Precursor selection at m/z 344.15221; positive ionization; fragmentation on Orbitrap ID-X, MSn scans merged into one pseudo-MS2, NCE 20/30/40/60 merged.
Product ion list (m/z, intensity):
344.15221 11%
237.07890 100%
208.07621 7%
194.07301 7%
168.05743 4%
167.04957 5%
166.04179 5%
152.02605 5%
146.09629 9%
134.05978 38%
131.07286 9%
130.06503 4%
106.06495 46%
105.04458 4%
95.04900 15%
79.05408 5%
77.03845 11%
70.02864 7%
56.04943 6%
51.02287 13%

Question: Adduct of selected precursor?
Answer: [M+H]+
Question: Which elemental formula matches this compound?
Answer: C19H22ClN3O
Question: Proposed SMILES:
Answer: Cc1ccc(N2CCN(C(=O)N(C)c3ccccc3)CC2)cc1Cl
